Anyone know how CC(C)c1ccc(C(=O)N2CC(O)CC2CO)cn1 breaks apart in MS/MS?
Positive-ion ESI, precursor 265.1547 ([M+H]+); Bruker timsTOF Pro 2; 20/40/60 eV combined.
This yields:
265.155 100 C14H21N2O3+
150.092 26 C9H12NO+
148.076 7 C9H10NO+
134.061 10 C8H8NO+
121.089 19 C8H11N+
120.081 5 C8H10N+
107.073 10 C7H9N+
106.066 15 C7H8N+
